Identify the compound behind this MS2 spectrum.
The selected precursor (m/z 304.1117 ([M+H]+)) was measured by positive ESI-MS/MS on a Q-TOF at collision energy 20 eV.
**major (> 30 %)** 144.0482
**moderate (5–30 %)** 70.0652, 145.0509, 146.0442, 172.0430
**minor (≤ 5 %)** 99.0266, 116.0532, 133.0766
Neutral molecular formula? C15H17N3O2S. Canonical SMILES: C=CCNC(=O)CSCc1nc(-c2ccccc2C)no1. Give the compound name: 2-({[3-(2-methylphenyl)-1,2,4-oxadiazol-5-yl]methyl}sulfanyl)-N-(prop-2-en-1-yl)acetamide.
